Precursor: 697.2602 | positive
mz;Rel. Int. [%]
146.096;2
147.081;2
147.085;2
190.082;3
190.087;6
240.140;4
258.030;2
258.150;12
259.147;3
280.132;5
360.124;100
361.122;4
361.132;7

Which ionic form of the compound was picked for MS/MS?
[2M+Na]+
Predicted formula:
C17H23NO4S
Functional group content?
amide; sulfone; alcohol; benzene ring
Predicted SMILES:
N1(C(=O)CC2(CS(C)(=O)=O)CC2)CCc2ccccc2C1CO
Instrument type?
Bruker timsTOF Pro 2
CE:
60 eV
Collision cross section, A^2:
255.7
